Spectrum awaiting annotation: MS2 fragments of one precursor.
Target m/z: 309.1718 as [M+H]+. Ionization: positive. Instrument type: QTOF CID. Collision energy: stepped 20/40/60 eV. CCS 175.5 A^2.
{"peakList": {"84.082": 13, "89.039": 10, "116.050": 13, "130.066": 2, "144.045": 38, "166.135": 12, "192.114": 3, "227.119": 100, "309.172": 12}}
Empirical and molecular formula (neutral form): C18H20N4O
Identify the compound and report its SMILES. Cc1cnn(CC2CCCN2C(=O)c2cc3ccccc3[nH]2)c1
